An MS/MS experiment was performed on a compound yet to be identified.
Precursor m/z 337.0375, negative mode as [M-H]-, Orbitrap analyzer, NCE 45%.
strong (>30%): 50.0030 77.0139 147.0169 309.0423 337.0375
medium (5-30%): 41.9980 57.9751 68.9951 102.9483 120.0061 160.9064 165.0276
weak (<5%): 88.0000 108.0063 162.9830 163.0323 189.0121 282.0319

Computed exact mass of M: 338.0449
The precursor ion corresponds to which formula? C14H8F3N4OS-
Which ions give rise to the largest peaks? 309.0423 C13H8F3N4S-, 147.0169 C5H2F3N2-, 77.0139 C4HN2-, 68.9951 CF3-, 41.9980 CNO-
Annotate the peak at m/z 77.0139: C4HN2-
Can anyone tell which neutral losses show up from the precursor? CO (carbon monoxide) to 309.0423
Any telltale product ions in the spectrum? 41.9980 = cyanate
MolecularFormula: C14H9F3N4OS
In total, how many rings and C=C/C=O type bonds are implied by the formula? 11
Which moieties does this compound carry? amide, benzene ring, thiazole, pyrimidine, trifluoromethyl
Canonical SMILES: FC(F)(F)c1ccnc(C(=O)Nc2nc3c(C)cccc3s2)n1
